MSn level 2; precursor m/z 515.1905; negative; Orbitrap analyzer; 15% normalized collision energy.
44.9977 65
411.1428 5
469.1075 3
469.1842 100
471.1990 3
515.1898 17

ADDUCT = [M+HCOO]-
FORMULA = C26H30O8
FRAGMENTS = 471.1990 C26H31O8-, 469.1842 C26H29O8-, 411.1428 C23H23O7-, 44.9977 CHO2-
CLASS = Lipids and lipid-like molecules > Prenol lipids > Triterpenoids
SMILES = CC1(C)OC2CC(=O)OCC23C1CC(=O)C1(C)C3CCC2(C)C(c3ccoc3)OC(=O)C3OC321
NAME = Limonin
REPORTED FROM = Citrus reticulata, Citrus medica, Citrus deliciosa and 28 more
